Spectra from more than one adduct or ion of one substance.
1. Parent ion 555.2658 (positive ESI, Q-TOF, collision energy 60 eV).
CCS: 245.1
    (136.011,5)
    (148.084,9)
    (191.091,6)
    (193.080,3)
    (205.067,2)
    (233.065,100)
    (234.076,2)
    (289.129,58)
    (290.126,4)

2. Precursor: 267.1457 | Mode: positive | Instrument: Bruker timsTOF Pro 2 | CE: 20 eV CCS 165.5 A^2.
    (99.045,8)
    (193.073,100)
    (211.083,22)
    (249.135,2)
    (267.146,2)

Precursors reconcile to 266.1383 from 555.2658 as [2M+Na]+; 266.1384 from 267.1457 as [M+H]+.
Formula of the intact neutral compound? C12H18N4O3
Assign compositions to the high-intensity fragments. from the [2M+Na]+ precursor, 233.065 C8H10N4NaO3+; 191.091 C7H12N4NaO+; 148.084 C6H11N3Na+
Give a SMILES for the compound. O=C(O)C1(CNC(=O)c2ncn(C(C)(C)C)n2)CC1
Any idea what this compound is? 1-{[(1-tert-butyl-1H-1,2,4-triazol-3-yl)formamido]methyl}cyclopropane-1-carboxylic acid
